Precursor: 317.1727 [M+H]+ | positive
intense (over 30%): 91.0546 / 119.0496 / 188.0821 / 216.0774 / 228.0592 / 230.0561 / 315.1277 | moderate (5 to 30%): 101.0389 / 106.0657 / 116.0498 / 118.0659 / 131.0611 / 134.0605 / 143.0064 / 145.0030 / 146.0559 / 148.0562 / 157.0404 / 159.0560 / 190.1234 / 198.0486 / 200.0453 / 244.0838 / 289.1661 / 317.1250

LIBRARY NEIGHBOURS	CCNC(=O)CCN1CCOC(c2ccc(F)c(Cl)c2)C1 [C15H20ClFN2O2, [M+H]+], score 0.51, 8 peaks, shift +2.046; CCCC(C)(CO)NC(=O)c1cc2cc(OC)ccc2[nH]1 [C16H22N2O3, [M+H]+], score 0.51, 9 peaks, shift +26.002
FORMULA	C15H20N6O2
FRAGMENTS	134.0605 C8H8NO+; 119.0496 C8H7O+; 91.0546 C7H7+
GROUPS	amide; benzene ring
SMILES	C(C)C(C)NC(=O)c1cccc(CNC(=O)Cn2cnnn2)c1
INSTRUMENT	Bruker timsTOF Pro 2
COLLISION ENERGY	stepped 20/40/60 eV
CCS	171.6
